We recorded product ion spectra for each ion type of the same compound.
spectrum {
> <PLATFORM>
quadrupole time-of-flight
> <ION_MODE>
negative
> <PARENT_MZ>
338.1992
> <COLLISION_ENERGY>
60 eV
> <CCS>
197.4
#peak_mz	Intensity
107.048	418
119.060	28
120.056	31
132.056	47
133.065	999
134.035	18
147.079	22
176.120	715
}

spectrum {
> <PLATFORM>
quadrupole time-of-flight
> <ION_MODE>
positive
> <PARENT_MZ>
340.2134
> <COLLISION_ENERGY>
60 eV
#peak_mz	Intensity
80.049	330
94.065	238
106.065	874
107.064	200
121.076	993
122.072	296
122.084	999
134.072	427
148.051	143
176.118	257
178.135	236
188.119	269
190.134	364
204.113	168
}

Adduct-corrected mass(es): 339.2065 from 338.1992 as [M-H]-; 339.2061 from 340.2134 as [M+H]+.
{"formula": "C19H25N5O", "fragments": "from the [M+H]+ precursor, 190.134 C11H16N3+, 134.072 C7H8N3+, 122.084 C7H10N2+, 121.076 C7H9N2+, 106.065 C7H8N+", "smiles": "CC(NCC(=O)Nc1ccc(N2CCCCC2)nc1)c1ccncc1"}
